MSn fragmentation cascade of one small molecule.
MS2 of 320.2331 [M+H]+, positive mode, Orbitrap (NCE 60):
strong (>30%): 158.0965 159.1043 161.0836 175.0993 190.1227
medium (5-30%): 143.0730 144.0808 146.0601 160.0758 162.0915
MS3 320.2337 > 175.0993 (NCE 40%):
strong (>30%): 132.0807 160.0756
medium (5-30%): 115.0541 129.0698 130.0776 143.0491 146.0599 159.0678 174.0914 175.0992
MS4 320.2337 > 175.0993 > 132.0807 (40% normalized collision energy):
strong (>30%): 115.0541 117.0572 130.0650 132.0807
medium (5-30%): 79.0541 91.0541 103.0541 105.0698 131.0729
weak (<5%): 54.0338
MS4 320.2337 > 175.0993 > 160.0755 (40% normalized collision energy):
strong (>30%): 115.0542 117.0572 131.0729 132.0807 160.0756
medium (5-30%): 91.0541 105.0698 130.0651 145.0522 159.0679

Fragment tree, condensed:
C18H30N3O2+ -(C7H17N2O)-> C11H13NO+ -(C2H3O)-> C9H10N+
C18H30N3O2+ -(C7H17N2O)-> C11H13NO+ -(CH3)-> C10H10NO+
Formula: C18H29N3O2
Smiles: C1CCC(N2CCN(CCO)CC2)Cc2ccc(N)c(OC)c21
